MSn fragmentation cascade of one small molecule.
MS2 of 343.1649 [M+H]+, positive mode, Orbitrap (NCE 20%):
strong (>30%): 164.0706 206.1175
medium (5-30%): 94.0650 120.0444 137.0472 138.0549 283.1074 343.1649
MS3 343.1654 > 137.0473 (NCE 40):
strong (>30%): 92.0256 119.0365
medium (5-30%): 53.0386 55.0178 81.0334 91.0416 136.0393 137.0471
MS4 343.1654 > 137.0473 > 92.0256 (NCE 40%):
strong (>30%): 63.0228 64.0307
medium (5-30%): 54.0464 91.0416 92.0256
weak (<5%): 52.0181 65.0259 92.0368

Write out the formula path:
C19H23N2O4+ -(C12H16NO2)-> C7H7NO2+ -(CH3NO)-> C6H4O+
FORMULA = C19H22N2O4
SMILES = CCOc1cc(C=NNc2ccccc2C(=O)O)ccc1OC(C)C
